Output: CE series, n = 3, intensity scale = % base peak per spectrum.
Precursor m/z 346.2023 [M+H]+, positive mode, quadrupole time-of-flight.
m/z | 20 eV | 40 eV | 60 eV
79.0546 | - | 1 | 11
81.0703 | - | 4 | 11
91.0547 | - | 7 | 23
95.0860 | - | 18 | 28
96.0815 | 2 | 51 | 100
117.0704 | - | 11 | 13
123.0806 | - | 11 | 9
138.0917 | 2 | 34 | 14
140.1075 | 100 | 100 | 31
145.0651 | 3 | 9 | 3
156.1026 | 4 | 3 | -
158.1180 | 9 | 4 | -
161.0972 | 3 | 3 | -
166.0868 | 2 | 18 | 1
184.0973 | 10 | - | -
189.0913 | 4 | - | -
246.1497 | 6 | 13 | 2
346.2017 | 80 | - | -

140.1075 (C8H14NO+) rules the low-energy spectrum, and 96.0815 (C6H10N+) rules the high-energy one.
Fragment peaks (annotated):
246.1497 C15H20NO2+; 166.0868 C9H12NO2+; 140.1075 C8H14NO+; 138.0917 C8H12NO+; 123.0806 C8H11O+; 117.0704 C9H9+; 96.0815 C6H10N+; 95.0860 C7H11+
Top-ranked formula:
C20H27NO4
Deduced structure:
O=C(O)CCC1CCCN(C(=O)C2CCCOC2c2ccccc2)C1
